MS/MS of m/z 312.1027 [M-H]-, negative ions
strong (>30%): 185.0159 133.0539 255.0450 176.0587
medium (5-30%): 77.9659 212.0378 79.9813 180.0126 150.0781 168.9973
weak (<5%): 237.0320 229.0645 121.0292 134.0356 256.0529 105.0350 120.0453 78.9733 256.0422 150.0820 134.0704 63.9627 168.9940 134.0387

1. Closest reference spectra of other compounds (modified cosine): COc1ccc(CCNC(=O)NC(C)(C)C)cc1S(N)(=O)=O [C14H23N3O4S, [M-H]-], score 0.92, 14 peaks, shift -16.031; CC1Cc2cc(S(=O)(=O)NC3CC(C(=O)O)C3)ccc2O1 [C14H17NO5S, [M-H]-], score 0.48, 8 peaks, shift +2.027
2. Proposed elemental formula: C13H19N3O4S
3. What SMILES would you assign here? C=CCNC(=O)NCCc1ccc(OC)c(S(N)(=O)=O)c1
4. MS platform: Bruker timsTOF Pro 2
5. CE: 40 eV
6. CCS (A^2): 167.3
